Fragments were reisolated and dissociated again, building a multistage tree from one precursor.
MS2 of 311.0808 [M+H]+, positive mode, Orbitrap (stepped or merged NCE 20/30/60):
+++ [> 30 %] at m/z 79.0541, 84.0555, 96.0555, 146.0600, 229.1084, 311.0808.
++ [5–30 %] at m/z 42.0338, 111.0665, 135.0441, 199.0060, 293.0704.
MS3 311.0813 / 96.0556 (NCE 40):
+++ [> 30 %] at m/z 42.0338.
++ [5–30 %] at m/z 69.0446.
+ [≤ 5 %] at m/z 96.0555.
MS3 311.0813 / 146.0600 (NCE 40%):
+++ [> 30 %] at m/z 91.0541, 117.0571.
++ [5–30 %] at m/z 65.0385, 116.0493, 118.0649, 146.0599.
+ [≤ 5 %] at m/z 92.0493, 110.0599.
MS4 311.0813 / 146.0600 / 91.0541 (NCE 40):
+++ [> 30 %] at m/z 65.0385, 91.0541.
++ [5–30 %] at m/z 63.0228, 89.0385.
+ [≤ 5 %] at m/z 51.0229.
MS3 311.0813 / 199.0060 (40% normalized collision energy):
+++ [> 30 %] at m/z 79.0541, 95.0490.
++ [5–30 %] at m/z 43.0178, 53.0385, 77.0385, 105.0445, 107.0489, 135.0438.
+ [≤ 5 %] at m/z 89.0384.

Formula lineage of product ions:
C12H15N4O4S+, minus C8H9NO4S gives C4H6N3+
C12H15N4O4S+, minus C4H8N4 gives C8H7O4S+
formula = C12H14N4O4S
smiles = O=S(=O)(NCc1nncn1C)c1ccc(C(=O)O)c(C)c1
name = 2-methyl-4-{[(4-methyl-4H-1,2,4-triazol-3-yl)methyl]sulfamoyl}benzoic acid
